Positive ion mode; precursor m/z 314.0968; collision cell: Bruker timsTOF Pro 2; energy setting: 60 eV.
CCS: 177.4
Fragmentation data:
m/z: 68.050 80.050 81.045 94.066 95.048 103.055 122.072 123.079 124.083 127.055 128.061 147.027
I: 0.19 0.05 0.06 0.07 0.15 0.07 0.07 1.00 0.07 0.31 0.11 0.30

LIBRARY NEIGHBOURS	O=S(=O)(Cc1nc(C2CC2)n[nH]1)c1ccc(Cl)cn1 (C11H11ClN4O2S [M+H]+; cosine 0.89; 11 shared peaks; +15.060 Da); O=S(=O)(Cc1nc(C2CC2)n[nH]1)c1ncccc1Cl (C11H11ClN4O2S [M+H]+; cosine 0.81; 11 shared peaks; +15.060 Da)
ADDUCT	[M+H]+
FORMULA	C16H15N3O2S
FRAGMENTS	147.027 C9H7S+; 127.055 C10H7+; 122.072 C6H8N3+
RDBE	11
GROUPS	sulfone; benzene ring
SMILES	O=S(=O)(Cc1nc(C2CC2)n[nH]1)c1ccc2ccccc2c1
